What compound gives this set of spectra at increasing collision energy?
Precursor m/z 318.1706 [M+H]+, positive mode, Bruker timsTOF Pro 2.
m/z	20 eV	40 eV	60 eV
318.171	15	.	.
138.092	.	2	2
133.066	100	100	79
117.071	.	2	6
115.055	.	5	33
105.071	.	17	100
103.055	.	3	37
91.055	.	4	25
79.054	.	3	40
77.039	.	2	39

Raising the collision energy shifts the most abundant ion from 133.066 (C9H9O+) to 105.071 (C8H9+).
Major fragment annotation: 133.066 C9H9O+, 115.055 C9H7+, 105.071 C8H9+, 103.055 C8H7+, 91.055 C7H7+, 79.054 C6H7+, 77.039 C6H5+
Based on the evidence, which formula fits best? C18H23NO4
Annotation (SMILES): O=C(O)CCC1CCCCN1C(=O)C1OCCc2ccccc21
